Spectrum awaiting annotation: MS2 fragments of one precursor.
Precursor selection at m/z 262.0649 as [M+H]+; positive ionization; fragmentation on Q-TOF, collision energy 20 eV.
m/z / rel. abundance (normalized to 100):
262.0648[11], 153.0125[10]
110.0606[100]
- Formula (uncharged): C12H11N3O2S
- Structure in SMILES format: c1(C)oc(Cn2cnc3ccsc3c2=O)nc1C
